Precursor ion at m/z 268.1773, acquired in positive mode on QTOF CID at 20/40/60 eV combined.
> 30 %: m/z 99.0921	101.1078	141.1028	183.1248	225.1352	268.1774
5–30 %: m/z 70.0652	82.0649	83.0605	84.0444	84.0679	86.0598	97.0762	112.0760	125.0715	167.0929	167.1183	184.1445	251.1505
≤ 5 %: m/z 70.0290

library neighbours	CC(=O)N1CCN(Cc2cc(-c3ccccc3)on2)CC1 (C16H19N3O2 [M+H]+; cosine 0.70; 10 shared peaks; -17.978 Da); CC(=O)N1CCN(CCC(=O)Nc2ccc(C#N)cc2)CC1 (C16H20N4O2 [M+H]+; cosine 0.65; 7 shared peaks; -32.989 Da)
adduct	[M+H]+
formula	C12H21N5O2
precursor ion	C12H22N5O2+
fragments	183.1248 C8H15N4O+, 141.1028 C7H13N2O+, 99.0921 C5H11N2+
smiles	Cc1nc(CN2CCN(C(=O)CC(C)N)CC2)no1
